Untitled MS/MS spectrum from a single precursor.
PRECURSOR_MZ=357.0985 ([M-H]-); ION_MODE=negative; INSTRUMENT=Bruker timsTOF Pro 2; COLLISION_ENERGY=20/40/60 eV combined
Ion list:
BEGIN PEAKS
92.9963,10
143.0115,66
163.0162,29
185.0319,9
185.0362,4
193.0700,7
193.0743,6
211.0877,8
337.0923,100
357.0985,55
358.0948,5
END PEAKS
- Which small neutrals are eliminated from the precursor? FH (hydrogen fluoride) to 337.0923
- Formula: C15H14F4N4O2
- How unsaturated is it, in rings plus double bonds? 9
- Suggested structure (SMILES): c1(C(=O)NCC2CCOC2c2ncn[nH]2)cc(C(F)(F)F)ccc1F
